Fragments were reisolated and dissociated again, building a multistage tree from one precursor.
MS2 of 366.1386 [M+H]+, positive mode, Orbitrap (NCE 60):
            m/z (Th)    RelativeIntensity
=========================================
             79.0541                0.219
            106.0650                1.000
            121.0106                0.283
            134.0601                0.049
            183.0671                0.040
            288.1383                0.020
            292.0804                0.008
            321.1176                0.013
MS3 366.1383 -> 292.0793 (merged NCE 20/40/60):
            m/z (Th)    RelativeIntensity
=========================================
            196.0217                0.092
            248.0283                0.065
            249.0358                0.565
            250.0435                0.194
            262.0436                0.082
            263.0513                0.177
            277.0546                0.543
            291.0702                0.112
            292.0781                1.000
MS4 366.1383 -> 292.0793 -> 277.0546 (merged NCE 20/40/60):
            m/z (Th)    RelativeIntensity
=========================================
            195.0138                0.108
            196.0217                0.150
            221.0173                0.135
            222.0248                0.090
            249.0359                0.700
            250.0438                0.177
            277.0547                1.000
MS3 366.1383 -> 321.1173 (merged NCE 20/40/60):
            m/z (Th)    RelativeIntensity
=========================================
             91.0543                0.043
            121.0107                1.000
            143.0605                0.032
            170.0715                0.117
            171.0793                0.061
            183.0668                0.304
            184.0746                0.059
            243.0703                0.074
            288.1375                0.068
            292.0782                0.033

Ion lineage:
C19H20N5OS+ -(CH3NO)-> C18H17N4S+
formula	C19H19N5OS
smiles	CCc1c(C#N)c(SC(C(N)=O)c2ccccc2)nc(N(C)C)c1C#N
